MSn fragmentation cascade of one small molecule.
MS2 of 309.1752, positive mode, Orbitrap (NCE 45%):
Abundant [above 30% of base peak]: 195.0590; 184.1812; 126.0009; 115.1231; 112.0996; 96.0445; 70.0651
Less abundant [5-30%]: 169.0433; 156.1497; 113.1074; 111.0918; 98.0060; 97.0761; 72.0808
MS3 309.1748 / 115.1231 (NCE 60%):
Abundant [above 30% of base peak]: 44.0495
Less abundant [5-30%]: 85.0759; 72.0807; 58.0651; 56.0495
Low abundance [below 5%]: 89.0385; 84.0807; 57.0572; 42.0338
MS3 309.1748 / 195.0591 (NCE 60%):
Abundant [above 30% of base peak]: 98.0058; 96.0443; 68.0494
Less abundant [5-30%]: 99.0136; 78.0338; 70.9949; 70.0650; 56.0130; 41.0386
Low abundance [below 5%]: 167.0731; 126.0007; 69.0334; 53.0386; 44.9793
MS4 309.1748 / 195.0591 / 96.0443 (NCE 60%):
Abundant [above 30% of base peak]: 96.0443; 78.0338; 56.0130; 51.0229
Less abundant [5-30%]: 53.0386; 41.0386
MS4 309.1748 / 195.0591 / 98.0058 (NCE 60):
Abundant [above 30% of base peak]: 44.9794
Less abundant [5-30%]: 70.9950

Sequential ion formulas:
C15H25N4OS+, minus C9H10N2OS gives C6H15N2+
C15H25N4OS+, minus C6H14N2 gives C9H11N2OS+, minus C4H5NS gives C5H6NO+
C15H25N4OS+, minus C6H14N2 gives C9H11N2OS+, minus C5H7NO gives C4H4NS+
Question: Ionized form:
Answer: [M+H]+
Question: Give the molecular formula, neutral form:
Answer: C15H24N4OS
Question: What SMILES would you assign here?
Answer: CCN1CCN(C2CCN(C(=O)Cc3cncs3)C2)CC1
Question: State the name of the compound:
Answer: 1-[3-(4-ethylpiperazin-1-yl)pyrrolidin-1-yl]-2-(1,3-thiazol-5-yl)ethan-1-one
